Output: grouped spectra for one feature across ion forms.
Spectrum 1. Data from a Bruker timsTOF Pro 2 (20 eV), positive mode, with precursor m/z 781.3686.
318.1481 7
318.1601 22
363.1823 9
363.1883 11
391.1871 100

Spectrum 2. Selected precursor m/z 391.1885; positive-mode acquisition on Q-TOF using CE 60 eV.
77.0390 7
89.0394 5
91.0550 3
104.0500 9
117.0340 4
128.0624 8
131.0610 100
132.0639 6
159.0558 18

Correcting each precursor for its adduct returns 390.1807 from 781.3686 as [2M+H]+, 390.1812 from 391.1885 as [M+H]+.
Based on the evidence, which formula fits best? C21H22N6O2. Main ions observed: from the [M+H]+ precursor, 128.0624 C10H8+, 117.0340 C8H5O+, 104.0500 C7H6N+, 89.0394 C7H5+, 77.0390 C6H5+. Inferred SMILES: c1ccc(C2(C(N)=O)CCN(C(=O)Cc3ccc(-n4cnnn4)cc3)CC2)cc1.
